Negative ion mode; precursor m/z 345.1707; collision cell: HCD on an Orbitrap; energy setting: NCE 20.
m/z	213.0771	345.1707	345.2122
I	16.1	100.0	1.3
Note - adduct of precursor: [M-H]-
Top-ranked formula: C21H22N4O
SMILES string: CC(CCc1ccccc1)N1CC(O)=C(c2nc3ccccc3[nH]2)C1=N
